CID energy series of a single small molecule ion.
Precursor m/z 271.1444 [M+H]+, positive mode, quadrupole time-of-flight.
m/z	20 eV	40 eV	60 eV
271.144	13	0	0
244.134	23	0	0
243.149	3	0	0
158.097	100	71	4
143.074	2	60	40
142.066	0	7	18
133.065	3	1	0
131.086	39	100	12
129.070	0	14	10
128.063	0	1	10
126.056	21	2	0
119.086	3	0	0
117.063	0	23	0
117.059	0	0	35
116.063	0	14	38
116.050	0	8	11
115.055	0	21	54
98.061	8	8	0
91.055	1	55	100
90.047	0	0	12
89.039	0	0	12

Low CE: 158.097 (C11H12N+) most intense. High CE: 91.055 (C7H7+) most intense.
Annotated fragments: 244.134 C15H18NO2+, 158.097 C11H12N+, 143.074 C10H9N+, 142.066 C10H8N+, 131.086 C10H11+, 129.070 C10H9+, 126.056 C6H8NO2+, 117.059 C8H7N+. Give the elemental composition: C16H18N2O2. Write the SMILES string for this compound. CC1CC(=O)N(Cc2ccccc2C(C)(C)C#N)C1=O. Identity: 2-methyl-2-{2-[(3-methyl-2,5-dioxopyrrolidin-1-yl)methyl]phenyl}propanenitrile.
